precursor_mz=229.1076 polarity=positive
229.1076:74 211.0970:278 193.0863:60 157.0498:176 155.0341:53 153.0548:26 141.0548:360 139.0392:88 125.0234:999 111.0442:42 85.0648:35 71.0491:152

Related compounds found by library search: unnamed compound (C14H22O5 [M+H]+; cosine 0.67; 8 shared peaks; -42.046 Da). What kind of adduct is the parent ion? [M+H]+. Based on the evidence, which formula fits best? C11H16O5. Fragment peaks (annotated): 211.0970 C11H15O4+, 141.0548 C7H9O3+, 125.0234 C6H5O3+. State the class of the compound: Pyranones and derivatives. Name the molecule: (1'S,2'R)-LL-P880gamma. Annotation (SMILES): O=c1cc(OC)cc(C(O)C(O)CCC)o1. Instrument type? Orbitrap ID-X. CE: NCE 20.
